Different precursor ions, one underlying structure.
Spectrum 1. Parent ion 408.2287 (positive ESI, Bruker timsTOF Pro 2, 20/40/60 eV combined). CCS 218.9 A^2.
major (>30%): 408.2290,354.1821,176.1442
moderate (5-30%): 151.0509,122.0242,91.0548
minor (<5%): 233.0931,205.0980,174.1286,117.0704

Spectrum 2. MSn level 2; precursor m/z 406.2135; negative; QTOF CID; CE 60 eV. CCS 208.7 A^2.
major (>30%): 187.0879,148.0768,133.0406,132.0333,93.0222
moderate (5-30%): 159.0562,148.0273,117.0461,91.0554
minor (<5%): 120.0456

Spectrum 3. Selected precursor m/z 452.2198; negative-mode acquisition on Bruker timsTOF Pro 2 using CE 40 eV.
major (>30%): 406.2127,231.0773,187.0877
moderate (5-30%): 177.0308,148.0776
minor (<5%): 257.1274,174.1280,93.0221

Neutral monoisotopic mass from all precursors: 407.2214 from 408.2287 as [M+H]+, 407.2208 from 406.2135 as [M-H]-, 407.2216 from 452.2198 as [M+HCOO]-.
formula	C24H29N3O3
fragments	from the [M+HCOO]- precursor, 406.2127 C24H28N3O3-, 231.0773 C12H11N2O3-, 187.0877 C11H11N2O-, 177.0308 C8H5N2O3-, 148.0776 C9H10NO-
smiles	O=C(NCC(=O)N1CCC(Cc2ccccc2)CC1)c1ccnc(OC2CCC2)c1
